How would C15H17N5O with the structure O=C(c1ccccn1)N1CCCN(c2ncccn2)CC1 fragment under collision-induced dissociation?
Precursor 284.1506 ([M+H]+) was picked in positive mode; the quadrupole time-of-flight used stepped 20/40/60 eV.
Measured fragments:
```text
78.034 [0.67]
106.029 [0.22]
108.056 [0.24]
135.056 [0.20]
136.088 [0.21]
149.071 [0.15]
163.087 [0.23]
284.151 [1.00]
```
CCS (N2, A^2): 157.4
